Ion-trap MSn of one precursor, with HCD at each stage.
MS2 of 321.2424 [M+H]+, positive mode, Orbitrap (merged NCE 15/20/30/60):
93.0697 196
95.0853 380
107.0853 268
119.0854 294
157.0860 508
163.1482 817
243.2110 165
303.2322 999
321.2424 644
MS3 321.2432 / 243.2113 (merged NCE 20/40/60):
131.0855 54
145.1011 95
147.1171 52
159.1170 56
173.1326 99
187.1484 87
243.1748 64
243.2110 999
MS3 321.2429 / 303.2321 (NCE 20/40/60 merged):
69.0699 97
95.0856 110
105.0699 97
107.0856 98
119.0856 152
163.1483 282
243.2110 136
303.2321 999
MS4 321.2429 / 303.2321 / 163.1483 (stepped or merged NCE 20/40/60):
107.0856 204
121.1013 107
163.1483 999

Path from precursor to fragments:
C20H33O3+, minus C2H6O3 gives C18H27+
C20H33O3+, minus H2O gives C20H31O2+, minus C8H12O2 gives C12H19+
Formula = C20H32O3
Name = Grindelic acid
Smiles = CC1=CCC2C(C)(C)CCCC2(C)C12CCC(C)(CC(=O)O)O2
